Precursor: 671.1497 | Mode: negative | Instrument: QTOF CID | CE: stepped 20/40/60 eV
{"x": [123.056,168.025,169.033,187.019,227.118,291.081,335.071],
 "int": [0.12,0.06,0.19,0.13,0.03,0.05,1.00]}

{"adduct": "[2M-H]-", "formula": "C15H16N2O5S", "smiles": "Cc1cc(C)c(S(=O)(=O)Nc2ccc(=O)n(C)c2)cc1C(=O)O"}
